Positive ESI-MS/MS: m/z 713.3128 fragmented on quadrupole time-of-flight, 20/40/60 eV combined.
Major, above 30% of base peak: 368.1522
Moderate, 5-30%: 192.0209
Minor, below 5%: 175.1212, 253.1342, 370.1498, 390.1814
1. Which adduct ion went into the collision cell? [2M+Na]+
2. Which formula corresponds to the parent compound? C17H23N5OS
3. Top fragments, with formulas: 368.1522 C17H23N5NaOS+; 192.0209 C6H7N3NaOS+
4. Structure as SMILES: CC(Sc1nncn1C)C(=O)Nc1ccccc1N1CCCCC1
5. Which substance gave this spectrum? 2-[(4-methyl-4H-1,2,4-triazol-3-yl)sulfanyl]-N-[2-(piperidin-1-yl)phenyl]propanamide
